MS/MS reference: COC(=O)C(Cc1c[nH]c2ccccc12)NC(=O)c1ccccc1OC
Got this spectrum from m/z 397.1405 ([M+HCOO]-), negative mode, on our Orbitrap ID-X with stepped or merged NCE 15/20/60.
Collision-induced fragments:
44.9977 38 CHO2-
175.0261 46
222.0753 100
351.1323 86
